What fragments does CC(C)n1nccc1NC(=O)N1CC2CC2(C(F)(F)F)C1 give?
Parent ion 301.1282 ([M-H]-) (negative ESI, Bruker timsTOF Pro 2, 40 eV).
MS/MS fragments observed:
	mz: 82.042, int: 999 C3H4N3-
	mz: 90.035, int: 144 C6H4N-
	mz: 107.013, int: 22 C4H2F3-
	mz: 108.021, int: 111 C4H2N3O-
	mz: 110.041, int: 143 C6H5FN-
	mz: 115.023, int: 79
	mz: 124.088, int: 91 C6H10N3-
	mz: 130.047, int: 157 C6H6F2N-
